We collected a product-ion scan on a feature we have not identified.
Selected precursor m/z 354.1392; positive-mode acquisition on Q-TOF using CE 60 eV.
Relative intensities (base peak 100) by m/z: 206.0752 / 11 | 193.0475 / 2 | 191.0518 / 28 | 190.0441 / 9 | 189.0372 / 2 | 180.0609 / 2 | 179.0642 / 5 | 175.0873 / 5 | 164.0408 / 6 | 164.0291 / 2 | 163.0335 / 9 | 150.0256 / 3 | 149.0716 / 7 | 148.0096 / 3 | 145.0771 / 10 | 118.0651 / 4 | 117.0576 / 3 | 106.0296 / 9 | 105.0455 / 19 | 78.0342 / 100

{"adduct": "[M+H]+", "formula": "C18H19N5OS", "groups": "amide; pyridine; piperazine; thiophene; pyrimidine", "smiles": "C1CN(c2ncnc3sc(CC)cc23)CCN1C(=O)c1ccccn1"}
